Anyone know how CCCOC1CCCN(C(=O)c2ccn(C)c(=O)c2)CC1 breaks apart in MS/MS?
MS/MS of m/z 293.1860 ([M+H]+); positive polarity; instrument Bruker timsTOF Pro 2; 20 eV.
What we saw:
136.040, 19 "C7H6NO2+"; 150.055, 4 "C8H8NO2+"; 165.066, 6 "C8H9N2O2+"; 177.066, 64 "C9H9N2O2+"; 179.082, 3 "C9H11N2O2+"; 233.129, 100 "C13H17N2O2+"; 293.187, 38 "C16H25N2O3+"
CCS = 171.4
